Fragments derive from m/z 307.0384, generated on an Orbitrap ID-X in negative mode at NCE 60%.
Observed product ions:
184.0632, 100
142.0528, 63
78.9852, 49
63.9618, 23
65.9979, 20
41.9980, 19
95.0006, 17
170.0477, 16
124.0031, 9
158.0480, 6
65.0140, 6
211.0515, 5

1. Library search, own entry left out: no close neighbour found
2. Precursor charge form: [M-H]-
3. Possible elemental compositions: C16H8F4O2 (-1.2 ppm), C15H9N4O2P (-2.1 ppm), C13H12N2O5S (-3.3 ppm), C7H11F3N2O8 (-3.5 ppm), C13H18ClFOS2 (-4.8 ppm); 41 CHNOPSFCl formulas within 5 ppm
4. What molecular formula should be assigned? C13H12N2O5S
5. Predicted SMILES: COC(=O)c1c(S(C)(=O)=O)[nH]c(-c2ccccc2)nc1=O
6. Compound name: methyl 4-(methylsulfonyl)-6-oxo-2-phenyl-1,6-dihydro-5-pyrimidinecarboxylate
